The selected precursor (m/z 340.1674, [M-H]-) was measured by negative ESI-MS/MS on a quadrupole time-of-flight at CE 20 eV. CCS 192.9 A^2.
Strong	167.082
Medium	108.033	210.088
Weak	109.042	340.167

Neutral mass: 341.1739
Candidate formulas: C13H29Cl2N5O (-0.7 ppm), C19H23N3O3 (+2.2 ppm), C14H23F4N3O2 (+6.0 ppm), C12H28FN5OS2 (+8.0 ppm), C9H27N9OS2 (-9.7 ppm); 41 CHNOPSFCl formulas within 10 ppm
From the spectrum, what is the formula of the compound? C19H23N3O3
Rings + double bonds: 10
What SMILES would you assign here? COCCn1cc(NC(=O)NC2(C)Cc3ccccc3C2)ccc1=O
Compound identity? 1-[1-(2-methoxyethyl)-6-oxo-1,6-dihydropyridin-3-yl]-3-(2-methyl-2,3-dihydro-1H-inden-2-yl)urea
